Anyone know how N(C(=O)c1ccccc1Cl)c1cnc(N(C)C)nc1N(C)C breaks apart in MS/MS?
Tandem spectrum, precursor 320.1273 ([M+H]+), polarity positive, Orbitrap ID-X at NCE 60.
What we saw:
122.0708 | 27 [C6H8N3+]
125.0148 | 50 [C7H6Cl+]
129.0093 | 32
138.9940 | 999 [C7H4ClO+]
152.1051 | 237 [C7H12N4+]
166.1084 | 63 [C7H12N5+]
180.0207 | 39
181.1320 | 48 [C8H15N5+]
